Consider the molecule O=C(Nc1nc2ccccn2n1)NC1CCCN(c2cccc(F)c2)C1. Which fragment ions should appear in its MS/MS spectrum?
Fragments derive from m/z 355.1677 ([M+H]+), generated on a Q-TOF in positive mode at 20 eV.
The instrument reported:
#ProductMz;Int.;label
161.047;100;C7H5N4O+
178.103;31;C11H13FN+
195.130;78;C11H16FN2+
355.169;48;C18H20FN6O+
